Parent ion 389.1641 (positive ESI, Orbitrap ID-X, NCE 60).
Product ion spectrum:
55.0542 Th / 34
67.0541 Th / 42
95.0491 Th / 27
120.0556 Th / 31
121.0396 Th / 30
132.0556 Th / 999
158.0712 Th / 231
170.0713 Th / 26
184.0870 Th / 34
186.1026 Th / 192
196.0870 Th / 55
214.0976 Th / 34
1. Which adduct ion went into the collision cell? [M+H]+
2. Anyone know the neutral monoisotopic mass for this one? 388.1569
3. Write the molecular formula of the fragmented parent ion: C19H25N4O3S+
4. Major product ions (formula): 214.0976 C12H12N3O+; 196.0870 C12H10N3+; 186.1026 C11H12N3+; 184.0870 C11H10N3+; 158.0712 C9H8N3+; 132.0556 C7H6N3+; 67.0541 C5H7+; 55.0542 C4H7+
5. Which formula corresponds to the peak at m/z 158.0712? C9H8N3+
6. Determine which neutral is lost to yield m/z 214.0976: C7H13NO2S
7. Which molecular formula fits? C19H24N4O3S
8. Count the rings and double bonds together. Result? 10
9. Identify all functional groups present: amide; aniline nitrogen; nitrile; pyridine; piperidine
10. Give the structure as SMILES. N#Cc1ccc(N2CCC(C(=O)N(C3CC3)C3CCS(=O)(=O)C3)CC2)nc1
